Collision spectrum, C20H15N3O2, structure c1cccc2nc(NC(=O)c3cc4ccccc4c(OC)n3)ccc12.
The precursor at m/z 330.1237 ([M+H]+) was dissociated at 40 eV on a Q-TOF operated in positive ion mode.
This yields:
128.050(5) "C9H6N+"; 143.037(28) "C9H5NO+"; 158.060(100) "C10H8NO+"; 186.055(4) "C11H8NO2+"
